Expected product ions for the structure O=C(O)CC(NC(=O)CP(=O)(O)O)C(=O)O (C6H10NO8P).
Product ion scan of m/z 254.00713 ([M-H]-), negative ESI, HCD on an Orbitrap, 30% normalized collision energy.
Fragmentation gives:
strong (>30%): 78.95852 132.02968 137.99567
medium (5-30%): 94.98988 95.98509 96.96913 120.96911 138.97966
